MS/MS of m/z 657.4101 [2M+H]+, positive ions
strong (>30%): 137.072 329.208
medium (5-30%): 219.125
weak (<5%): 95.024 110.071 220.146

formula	C17H24N6O
precursor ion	C34H49N12O2+
groups	amide, piperidine, pyrazole
name	N-methyl-N-{1-[1-(propan-2-yl)-1H-pyrazole-4-carbonyl]piperidin-4-yl}pyridazin-3-amine
smiles	CC(C)n1cc(C(=O)N2CCC(N(C)c3cccnn3)CC2)cn1
instrument	Bruker timsTOF Pro 2
collision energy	stepped 20/40/60 eV
ccs	255.6
